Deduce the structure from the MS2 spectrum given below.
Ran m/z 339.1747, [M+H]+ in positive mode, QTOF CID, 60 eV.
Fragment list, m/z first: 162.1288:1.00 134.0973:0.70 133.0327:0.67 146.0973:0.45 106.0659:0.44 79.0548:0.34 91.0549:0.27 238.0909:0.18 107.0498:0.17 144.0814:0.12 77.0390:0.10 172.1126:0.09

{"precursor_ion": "C17H27N2O3S+", "fragments": "238.0909 C12H16NO2S+; 162.1288 C11H16N+; 146.0973 C10H12N+; 134.0973 C9H12N+; 133.0327 C5H9O2S+; 106.0659 C7H8N+; 91.0549 C7H7+; 79.0548 C6H7+", "formula": "C17H26N2O3S", "groups": "amide; tertiary amine; benzene ring", "smiles": "CCN(CC)C(C(=O)NCC1CCS(=O)(=O)C1)c1ccccc1"}
